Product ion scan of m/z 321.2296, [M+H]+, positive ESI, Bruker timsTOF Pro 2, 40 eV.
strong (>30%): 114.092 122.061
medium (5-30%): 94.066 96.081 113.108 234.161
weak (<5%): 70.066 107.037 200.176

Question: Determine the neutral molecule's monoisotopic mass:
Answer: 320.2212
Question: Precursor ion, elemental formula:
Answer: C17H29N4O2+
Question: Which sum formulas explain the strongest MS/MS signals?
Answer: 234.161 C13H20N3O+; 122.061 C7H8NO+; 114.092 C6H12NO+; 113.108 C6H13N2+; 96.081 C6H10N+
Question: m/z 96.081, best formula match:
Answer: C6H10N+
Question: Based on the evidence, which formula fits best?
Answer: C17H28N4O2
Question: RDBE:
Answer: 6
Question: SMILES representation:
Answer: CCc1[nH]ccc1C(=O)NC1CCN(CCN2CCOCC2)C1
